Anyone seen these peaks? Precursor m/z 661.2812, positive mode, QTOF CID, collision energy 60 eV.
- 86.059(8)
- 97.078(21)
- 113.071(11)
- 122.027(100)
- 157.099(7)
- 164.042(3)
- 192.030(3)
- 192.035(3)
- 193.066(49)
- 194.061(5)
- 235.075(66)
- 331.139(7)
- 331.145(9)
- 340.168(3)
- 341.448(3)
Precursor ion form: [2M+H]+
Determine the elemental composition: C13H22N4O4S
Fragment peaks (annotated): 122.027 C3H8NO2S+; 113.071 C5H9N2O+; 97.078 C5H9N2+; 86.059 C4H8NO+
Best-matching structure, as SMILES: Cc1n[nH]c(C)c1C1COCCN1C(=O)CN(C)S(C)(=O)=O
